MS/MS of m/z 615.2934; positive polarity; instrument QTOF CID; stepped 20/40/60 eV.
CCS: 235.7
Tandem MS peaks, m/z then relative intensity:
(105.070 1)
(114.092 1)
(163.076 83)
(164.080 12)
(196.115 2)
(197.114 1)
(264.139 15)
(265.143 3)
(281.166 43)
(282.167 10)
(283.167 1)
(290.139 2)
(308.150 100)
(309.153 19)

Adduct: [2M+H]+
Neutral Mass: 307.1420
Formula: C16H21NO5
Rdbe: 7
Groups: carboxylic acid, amide, methoxy, benzene ring, morpholine
Smiles: COc1c(C)cc(C(=O)N2CCOCC2CC(=O)O)cc1C
Name: 2-[4-(4-methoxy-3,5-dimethylbenzoyl)morpholin-3-yl]acetic acid
